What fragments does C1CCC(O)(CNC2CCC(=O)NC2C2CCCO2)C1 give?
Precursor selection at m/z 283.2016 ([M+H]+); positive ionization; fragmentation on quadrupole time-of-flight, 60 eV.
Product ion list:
large (above 30% of base peak): 84.045 79.055 81.070 98.061 77.039
medium (5-30%): 71.050 80.049 94.066 91.055 95.085 96.046 93.057 70.066 81.034 122.062 68.049 109.053
small (below 5%): 106.065 65.040 105.072
